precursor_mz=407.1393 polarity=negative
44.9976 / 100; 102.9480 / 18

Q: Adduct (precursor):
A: [M+HCOO]-
Q: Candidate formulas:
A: C17H22N4O3S (-0.5 ppm), C14H26ClF3N2OS (+1.2 ppm), C12H29Cl2N4O2P (+1.6 ppm), C14H28F2O4S2 (+3.8 ppm); 47 CHNOPSFCl formulas within 5 ppm
Q: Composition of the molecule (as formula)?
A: C17H22N4O3S
Q: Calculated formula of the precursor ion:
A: C18H23N4O5S-
Q: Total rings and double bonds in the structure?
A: 9
Q: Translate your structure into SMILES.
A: CCC(=O)NCc1ccc(-c2noc(C3CCN(C(C)=O)CC3)n2)s1
Q: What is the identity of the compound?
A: N-({5-[5-(1-ACETYLPIPERIDIN-4-YL)-1,2,4-OXADIAZOL-3-YL]THIOPHEN-2-YL}METHYL)PROPANAMIDE
Q: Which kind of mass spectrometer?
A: Orbitrap ID-X
Q: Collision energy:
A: NCE 60%
